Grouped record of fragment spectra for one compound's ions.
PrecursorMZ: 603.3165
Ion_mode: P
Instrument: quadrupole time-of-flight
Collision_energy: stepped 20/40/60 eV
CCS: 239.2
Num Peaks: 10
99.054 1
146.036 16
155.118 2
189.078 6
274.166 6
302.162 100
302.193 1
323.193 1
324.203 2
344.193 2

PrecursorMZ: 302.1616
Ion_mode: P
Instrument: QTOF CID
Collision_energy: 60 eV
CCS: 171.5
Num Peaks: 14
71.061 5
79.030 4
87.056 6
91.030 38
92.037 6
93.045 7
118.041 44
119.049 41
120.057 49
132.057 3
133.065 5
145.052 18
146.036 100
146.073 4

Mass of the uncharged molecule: 301.1546 from 603.3165 as [2M+H]+; 301.1543 from 302.1616 as [M+H]+.
1. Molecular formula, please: C15H19N5O2
2. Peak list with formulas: from the [M+H]+ precursor, 146.036 C7H4N3O+, 145.052 C7H5N4+, 120.057 C6H6N3+, 118.041 C6H4N3+, 91.030 C5H3N2+
3. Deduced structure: C(C(C)C)C1C(=O)NCCN1C(=O)c1cnc2cccnn12
